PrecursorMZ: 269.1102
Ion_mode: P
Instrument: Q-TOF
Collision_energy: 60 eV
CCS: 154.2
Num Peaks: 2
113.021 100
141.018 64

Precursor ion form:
[M+H]+
Which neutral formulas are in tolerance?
C14H18FO2P (+0.3 ppm), C8H20N4O2S2 (+0.6 ppm), C13H14F2N2O2 (+2.2 ppm); 20 CHNOPSFCl formulas within 10 ppm
Based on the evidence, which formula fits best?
C13H14F2N2O2
Assign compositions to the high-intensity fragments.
113.021 C6H3F2+
Identify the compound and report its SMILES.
CC1CN(C(=O)c2ccc(F)cc2F)CC1C(N)=O
